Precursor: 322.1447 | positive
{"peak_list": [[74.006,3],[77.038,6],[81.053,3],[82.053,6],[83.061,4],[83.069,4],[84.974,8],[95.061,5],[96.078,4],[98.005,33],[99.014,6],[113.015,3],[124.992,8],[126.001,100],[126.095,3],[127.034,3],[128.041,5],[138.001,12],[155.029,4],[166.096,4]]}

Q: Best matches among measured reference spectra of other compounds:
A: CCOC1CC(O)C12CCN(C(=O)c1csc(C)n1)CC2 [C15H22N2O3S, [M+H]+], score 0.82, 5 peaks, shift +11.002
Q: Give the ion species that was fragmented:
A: [M+H]+
Q: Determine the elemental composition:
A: C13H19N7OS
Q: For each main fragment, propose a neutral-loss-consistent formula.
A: 138.001 C6H4NOS+; 126.001 C5H4NOS+; 99.014 C4H5NS+; 98.005 C4H4NS+; 77.038 C6H5+
Q: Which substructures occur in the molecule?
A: amide, primary amine, piperidine, thiazole
Q: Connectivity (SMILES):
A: C1CCC(Cc2nnn[nH]2)CN1C(=O)c1csc(CCN)n1
Q: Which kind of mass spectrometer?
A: Bruker timsTOF Pro 2
Q: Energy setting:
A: 60 eV
Q: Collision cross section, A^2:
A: 174.2
